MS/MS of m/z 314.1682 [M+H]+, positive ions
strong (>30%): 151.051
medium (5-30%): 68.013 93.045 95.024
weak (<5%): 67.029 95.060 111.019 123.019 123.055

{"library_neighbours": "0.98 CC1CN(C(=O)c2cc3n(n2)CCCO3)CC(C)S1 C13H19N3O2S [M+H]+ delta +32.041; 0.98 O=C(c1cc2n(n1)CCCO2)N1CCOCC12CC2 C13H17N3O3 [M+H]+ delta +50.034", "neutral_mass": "313.1602", "candidate_formulas": "C18H23N3S (-1.1 ppm), C15H21F2N3O2 (+2.4 ppm), C18H20FN3O (+6.0 ppm), C10H24FN5O3S (+8.1 ppm); 25 CHNOPSFCl formulas within 10 ppm", "formula": "C15H21F2N3O2", "rdbe": "6", "groups": "amide, pyrazole", "smiles": "O=C(NC(C(F)F)C1CCCCC1)c1cc2n(n1)CCCO2", "name": "N-(1-cyclohexyl-2,2-difluoroethyl)-5H,6H,7H-pyrazolo[3,2-b][1,3]oxazine-2-carboxamide", "instrument": "Bruker timsTOF Pro 2", "collision_energy": "60 eV", "ccs": "174.1"}
